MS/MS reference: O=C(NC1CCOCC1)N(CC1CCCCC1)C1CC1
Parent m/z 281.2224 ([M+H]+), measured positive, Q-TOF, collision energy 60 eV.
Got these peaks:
Strong, > 30 % at m/z 67.0552 [C5H7+]; 69.0702 [C5H9+]; 95.0861 [C7H11+]; 97.1017 [C7H13+].
Medium, 5–30 % at m/z 65.0387 [C5H5+]; 72.0810 [C4H10N+]; 79.0544 [C6H7+]; 91.0566 [C7H7+].
Ion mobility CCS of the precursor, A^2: 170.9
